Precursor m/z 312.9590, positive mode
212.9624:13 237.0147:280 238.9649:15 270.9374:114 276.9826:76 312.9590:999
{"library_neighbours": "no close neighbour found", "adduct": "[M+H]+", "formula": "C8H4ClF3N4S2", "fragments": "276.9826 C8H4F3N4S2+", "neutral_losses": "ClH (hydrogen chloride) to 276.9826", "groups": "pyridine, trifluoromethyl, aryl chloride", "smiles": "Nc1nnc(Sc2ncc(C(F)(F)F)cc2Cl)s1", "instrument": "Orbitrap ID-X", "collision_energy": "NCE 20%"}
